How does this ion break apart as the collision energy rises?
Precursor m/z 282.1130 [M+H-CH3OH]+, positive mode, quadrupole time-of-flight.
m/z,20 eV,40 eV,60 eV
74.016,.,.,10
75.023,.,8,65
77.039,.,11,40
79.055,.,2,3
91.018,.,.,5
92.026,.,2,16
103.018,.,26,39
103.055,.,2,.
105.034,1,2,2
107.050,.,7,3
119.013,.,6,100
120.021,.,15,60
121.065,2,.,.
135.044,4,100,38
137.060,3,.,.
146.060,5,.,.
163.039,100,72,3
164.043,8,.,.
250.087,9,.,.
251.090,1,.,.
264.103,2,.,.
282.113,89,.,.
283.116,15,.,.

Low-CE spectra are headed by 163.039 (C9H7O3+); high-CE spectra are headed by 119.013 (C7H3O2+).
formula: C18H19NO4
smiles: COC(=O)c1cccc(C(=O)Nc2cccc(C(C)OC)c2)c1
